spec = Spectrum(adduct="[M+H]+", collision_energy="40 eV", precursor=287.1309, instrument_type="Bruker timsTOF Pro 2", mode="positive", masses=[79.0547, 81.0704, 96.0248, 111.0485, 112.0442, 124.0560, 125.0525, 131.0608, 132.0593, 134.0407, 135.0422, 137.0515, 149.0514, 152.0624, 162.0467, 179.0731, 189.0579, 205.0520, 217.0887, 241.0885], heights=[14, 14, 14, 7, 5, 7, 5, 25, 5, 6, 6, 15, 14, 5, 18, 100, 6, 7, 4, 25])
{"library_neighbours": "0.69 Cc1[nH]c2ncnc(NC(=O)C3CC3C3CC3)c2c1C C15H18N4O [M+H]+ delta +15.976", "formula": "C15H15FN4O", "fragments": "241.0885 C13H10FN4+, 179.0731 C8H8FN4+, 162.0467 C8H5FN3+, 96.0248 C5H3FN+, 81.0704 C6H9+", "smiles": "O=C(Nc1ccn(-c2ncccc2F)n1)C1CC12CCC2", "name": "N-[1-(3-fluoropyridin-2-yl)-1H-pyrazol-3-yl]spiro[2.3]hexane-1-carboxamide"}
